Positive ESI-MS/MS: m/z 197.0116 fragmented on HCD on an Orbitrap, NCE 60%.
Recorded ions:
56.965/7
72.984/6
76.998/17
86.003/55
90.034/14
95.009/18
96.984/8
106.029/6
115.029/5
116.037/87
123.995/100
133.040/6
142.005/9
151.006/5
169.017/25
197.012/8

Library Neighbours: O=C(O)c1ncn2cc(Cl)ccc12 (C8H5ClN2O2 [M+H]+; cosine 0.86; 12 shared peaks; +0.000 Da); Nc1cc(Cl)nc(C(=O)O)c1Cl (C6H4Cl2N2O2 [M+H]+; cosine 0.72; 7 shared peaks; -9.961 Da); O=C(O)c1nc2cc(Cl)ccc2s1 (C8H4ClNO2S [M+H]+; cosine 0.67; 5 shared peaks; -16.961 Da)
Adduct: [M+H]+
Formula: C8H5ClN2O2
Precursor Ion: C8H6ClN2O2+
Fragments: 169.017 C7H6ClN2O+; 151.006 C7H4ClN2+; 133.040 C7H5N2O+; 116.037 C7H4N2+; 115.029 C7H3N2+
Smiles: O=C(O)c1cc2c(Cl)cccn2n1
